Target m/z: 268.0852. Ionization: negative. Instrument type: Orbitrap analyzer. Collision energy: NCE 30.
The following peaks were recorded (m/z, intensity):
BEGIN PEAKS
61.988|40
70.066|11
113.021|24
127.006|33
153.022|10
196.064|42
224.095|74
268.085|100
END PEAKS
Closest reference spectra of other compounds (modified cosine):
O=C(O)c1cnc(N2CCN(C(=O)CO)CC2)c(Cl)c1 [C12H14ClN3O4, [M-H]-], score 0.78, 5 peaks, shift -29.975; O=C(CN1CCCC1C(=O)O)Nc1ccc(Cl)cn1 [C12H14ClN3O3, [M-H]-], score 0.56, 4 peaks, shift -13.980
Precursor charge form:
[M-H]-
Formula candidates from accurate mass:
C10H12FN5O3 (+0.2 ppm), C8H14F3N5S (+1.0 ppm), C10H20FNO2S2 (+2.0 ppm), C12H16ClN3O2 (-2.3 ppm), C13H11N5O2 (+4.5 ppm); 9 CHNOPSFCl formulas within 5 ppm
Which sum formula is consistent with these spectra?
C12H16ClN3O2
Main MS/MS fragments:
224.095 C11H15ClN3-, 196.064 C9H11ClN3-, 127.006 C5H4ClN2-
Groups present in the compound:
carboxylic acid, tertiary amine, pyridine, piperazine, aryl chloride
Molecular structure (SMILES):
N1(C(C)C(=O)O)CCN(c2ccc(Cl)cn2)CC1
Assigned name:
2-[4-(5-chloropyridin-2-yl)piperazin-1-yl]propanoic acid
